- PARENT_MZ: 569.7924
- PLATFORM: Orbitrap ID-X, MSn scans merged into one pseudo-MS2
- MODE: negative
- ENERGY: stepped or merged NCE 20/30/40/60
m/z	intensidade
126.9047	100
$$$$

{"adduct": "[M-H]-", "neutral_mass": "570.8002", "formula": "C11H12I3NO2", "fragments": "126.9047 I-", "diagnostic_ions": "126.9047 = iodide", "class": "Phenylpropanoic acids", "name": "Iopanoic acid", "smiles": "c1(I)cc(I)c(N)c(I)c1CC(CC)C(=O)O"}
